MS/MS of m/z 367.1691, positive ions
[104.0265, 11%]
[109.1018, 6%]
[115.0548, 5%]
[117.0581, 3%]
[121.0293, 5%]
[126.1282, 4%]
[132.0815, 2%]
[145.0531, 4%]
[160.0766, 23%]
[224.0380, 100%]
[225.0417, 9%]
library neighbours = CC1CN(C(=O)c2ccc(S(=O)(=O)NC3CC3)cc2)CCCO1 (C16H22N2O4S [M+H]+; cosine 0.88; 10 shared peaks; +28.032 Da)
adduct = [M+H]+
neutral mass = 366.1613
candidate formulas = C18H26N2O4S (+1.4 ppm), C10H26Cl2F2N8 (-2.0 ppm), C16H25F3N2O2S (+8.0 ppm); 77 CHNOPSFCl formulas within 10 ppm
formula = C18H26N2O4S
fragments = 224.0380 C10H10NO3S+, 160.0766 C10H10NO+, 145.0531 C9H7NO+, 126.1282 C8H16N+, 121.0293 C7H5O2+, 109.1018 C8H13+, 104.0265 C7H4O+
groups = amide, alcohol, sulfonamide, benzene ring, pyrrolidine
smiles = c1cc(S(=O)(=O)NC2CC2)ccc1C(=O)N1CCCC1(CO)CCC
instrument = Bruker timsTOF Pro 2
collision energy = 40 eV
ccs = 194.2
